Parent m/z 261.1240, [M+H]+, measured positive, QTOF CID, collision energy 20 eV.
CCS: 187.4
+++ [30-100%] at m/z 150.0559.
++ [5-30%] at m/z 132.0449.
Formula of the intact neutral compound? C14H16N2O3
What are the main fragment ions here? 150.0559 C8H8NO2+; 132.0449 C8H6NO+
Deduced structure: C1C=CCC1C(=O)NC(Cc1ccncc1)C(=O)O
